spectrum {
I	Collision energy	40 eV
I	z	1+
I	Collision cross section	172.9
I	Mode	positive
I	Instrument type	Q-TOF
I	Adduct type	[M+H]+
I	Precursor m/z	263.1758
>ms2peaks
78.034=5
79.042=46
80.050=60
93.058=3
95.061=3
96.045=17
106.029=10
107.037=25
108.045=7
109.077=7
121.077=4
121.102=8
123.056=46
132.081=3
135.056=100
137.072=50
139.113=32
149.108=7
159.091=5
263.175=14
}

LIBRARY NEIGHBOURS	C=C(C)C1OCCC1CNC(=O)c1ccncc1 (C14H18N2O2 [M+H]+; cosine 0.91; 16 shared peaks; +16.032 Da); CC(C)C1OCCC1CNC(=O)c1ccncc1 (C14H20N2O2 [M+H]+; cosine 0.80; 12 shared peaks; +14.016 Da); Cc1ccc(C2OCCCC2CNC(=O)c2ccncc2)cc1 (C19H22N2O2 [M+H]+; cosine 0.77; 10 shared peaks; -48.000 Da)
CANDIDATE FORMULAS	C15H22N2O2 (+1.5 ppm), C12H23FN2O3 (-2.9 ppm), C13H27O3P (-4.8 ppm); 7 CHNOPSFCl formulas within 10 ppm
FORMULA	C15H22N2O2
SMILES	CC(C)(C)C1OCCC1CNC(=O)c1ccncc1
NAME	N-{[(2S,3R)-2-tert-butyloxolan-3-yl]methyl}pyridine-4-carboxamide
